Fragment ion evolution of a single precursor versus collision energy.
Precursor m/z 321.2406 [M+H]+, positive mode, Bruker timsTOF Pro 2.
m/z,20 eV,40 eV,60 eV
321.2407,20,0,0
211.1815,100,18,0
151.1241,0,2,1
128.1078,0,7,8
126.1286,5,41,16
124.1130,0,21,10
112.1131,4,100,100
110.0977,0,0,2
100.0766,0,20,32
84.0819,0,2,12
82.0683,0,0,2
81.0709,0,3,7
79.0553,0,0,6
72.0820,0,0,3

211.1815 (C12H23N2O+) is most intense at low collision energy but is overtaken by 112.1131 (C7H14N+) at high collision energy.
Question: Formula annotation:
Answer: C16H28N6O
Question: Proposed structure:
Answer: CC(c1nnnn1C1CC1)N1CCCCC1CN1CCOCC1
Question: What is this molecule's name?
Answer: 4-({1-[1-(1-cyclopropyl-1H-1,2,3,4-tetrazol-5-yl)ethyl]piperidin-2-yl}methyl)morpholine
